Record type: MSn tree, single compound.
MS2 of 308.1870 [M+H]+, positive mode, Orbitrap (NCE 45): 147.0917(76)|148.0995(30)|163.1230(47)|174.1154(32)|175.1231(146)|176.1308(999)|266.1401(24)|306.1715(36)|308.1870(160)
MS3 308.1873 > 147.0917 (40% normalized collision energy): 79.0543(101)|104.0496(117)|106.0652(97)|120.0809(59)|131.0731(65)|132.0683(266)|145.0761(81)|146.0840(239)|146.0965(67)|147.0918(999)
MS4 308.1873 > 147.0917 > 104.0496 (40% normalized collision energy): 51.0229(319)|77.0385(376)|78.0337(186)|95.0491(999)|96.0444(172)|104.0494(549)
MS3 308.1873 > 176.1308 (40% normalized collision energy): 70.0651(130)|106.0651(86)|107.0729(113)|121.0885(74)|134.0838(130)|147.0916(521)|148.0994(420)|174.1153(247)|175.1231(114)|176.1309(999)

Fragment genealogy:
C18H22N5+ -(C9H11N3)-> C9H11N2+ -(C2H5N)-> C7H6N+
C18H22N5+ -(C7H6N3)-> C11H16N2+
FORMULA: C18H21N5
SMILES: Cc1cc(CNc2ccc(C)c(C#N)n2)cc(N2CCCC2)n1
